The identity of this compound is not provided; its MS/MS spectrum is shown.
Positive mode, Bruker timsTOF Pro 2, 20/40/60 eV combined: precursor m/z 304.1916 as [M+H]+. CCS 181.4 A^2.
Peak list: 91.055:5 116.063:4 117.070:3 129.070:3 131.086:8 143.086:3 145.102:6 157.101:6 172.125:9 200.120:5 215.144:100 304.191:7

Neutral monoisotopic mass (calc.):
303.1834
Assign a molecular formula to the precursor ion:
C18H26NO3+
Which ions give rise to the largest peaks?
215.144 C15H19O+; 172.125 C13H16+; 157.101 C12H13+; 145.102 C11H13+; 131.086 C10H11+
The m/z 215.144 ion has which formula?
C15H19O+
Proposed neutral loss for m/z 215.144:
C3H7NO2
Which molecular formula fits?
C18H25NO3
In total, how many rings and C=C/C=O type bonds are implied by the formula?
7
Functional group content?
carboxylic acid, amide, benzene ring
Q: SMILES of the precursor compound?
CC1(C)CCC(C)(C)c2cc(C(=O)NCCC(=O)O)ccc21
Which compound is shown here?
3-[(5,5,8,8-tetramethyl-5,6,7,8-tetrahydronaphthalen-2-yl)formamido]propanoic acid
